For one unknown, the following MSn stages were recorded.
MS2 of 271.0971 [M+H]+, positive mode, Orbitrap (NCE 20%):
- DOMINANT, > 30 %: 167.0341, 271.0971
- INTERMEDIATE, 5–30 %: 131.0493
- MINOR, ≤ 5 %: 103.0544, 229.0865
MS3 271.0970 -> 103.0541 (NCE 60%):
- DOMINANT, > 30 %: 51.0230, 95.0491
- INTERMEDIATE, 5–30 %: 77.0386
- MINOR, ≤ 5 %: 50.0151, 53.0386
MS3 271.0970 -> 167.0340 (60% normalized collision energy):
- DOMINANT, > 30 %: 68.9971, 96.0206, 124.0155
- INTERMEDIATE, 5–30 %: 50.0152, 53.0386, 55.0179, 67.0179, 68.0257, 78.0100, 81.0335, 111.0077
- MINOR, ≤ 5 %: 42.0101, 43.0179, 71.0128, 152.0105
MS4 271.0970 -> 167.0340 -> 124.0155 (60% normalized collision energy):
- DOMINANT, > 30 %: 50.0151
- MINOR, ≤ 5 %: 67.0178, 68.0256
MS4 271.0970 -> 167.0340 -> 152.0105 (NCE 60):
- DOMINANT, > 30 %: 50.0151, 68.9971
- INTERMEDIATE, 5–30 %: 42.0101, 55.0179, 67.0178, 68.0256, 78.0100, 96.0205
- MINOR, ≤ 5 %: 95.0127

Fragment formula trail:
C16H15O4+ -(C8H8O4)-> C8H7+
C16H15O4+ -(C8H8)-> C8H7O4+ -(C2H3O)-> C6H4O3+
C16H15O4+ -(C8H8)-> C8H7O4+ -(CH3)-> C7H4O4+
1. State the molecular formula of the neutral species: C16H14O4
2. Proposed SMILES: O(C)c1cc(O)cc2c1C(=O)CC(c1ccccc1)O2
3. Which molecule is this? Alpinetin
